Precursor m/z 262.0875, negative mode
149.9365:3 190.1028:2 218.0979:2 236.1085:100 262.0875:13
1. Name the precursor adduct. [M-H]-
2. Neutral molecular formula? C14H14FNO3
3. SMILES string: CC(C)CN1C(=O)C(=CC(=O)O)c2cccc(F)c21
4. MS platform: Orbitrap ID-X
5. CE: NCE 15%
